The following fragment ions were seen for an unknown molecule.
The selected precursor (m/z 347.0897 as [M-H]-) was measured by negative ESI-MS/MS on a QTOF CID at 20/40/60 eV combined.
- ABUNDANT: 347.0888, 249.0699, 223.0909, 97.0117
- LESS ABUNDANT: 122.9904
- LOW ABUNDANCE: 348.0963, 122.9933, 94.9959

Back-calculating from [M-H]-, 347.0897 + 1.0073 yields a neutral mass of 348.0970 Da.
Accurate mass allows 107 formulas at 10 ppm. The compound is C17H20N2O2S2 (+1.0 ppm, 9 rings plus double bonds).
Interpretation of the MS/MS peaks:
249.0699 C12H13N2O2S-, loss of C5H6S
223.0909 C11H15N2OS-, loss of C6H4OS
122.9904 C6H3OS-, loss of C11H16N2OS
97.0117 C5H5S-, loss of C12H14N2O2S
Verdict: Cc1ccc(C(=O)NC2CCN(C(=O)Cc3cccs3)CC2)s1 (formula C17H20N2O2S2).
